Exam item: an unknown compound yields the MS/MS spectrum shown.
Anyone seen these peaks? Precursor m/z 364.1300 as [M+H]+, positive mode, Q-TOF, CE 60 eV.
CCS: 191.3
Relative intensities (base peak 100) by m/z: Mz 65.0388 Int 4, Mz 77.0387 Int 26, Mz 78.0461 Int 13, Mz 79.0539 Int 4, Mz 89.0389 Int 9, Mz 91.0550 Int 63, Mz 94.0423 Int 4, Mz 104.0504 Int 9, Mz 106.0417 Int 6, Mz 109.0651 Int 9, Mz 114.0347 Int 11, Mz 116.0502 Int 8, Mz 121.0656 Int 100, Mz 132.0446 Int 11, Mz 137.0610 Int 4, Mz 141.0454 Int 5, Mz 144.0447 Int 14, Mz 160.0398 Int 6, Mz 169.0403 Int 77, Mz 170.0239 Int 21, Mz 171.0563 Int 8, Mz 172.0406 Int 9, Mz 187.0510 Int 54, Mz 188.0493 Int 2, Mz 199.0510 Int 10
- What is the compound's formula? C20H17N3O4
- Please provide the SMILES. c12ncn(CC(=O)NCc3cccc(OC)c3)c(=O)c1oc1ccccc12
